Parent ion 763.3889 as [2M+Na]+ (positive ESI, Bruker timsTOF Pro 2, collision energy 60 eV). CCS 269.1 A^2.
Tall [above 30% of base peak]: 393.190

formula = C20H26N4O3
fragments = 393.190 C20H26N4NaO3+
